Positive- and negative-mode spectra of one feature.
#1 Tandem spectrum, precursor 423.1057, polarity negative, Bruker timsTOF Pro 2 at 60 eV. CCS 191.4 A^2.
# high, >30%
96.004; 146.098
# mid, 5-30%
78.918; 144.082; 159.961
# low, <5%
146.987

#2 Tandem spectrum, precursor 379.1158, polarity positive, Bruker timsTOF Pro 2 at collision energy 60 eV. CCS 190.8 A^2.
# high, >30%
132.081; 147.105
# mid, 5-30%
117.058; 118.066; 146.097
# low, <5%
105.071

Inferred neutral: 378.1075 from 423.1057 as [M+HCOO]-; 378.1085 from 379.1158 as [M+H]+
Q: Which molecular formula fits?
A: C18H22N2O3S2
Q: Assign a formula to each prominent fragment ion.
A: from the [M+H]+ precursor, 147.105 C10H13N+; 146.097 C10H12N+; 132.081 C9H10N+; 118.066 C8H8N+; 117.058 C8H7N+
Q: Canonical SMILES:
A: CCc1cccc2c1N(S(=O)(=O)c1ccc(CCNC(C)=O)s1)CC2
Q: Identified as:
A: N-(2-{5-[(7-ethyl-2,3-dihydro-1H-indol-1-yl)sulfonyl]thiophen-2-yl}ethyl)acetamide
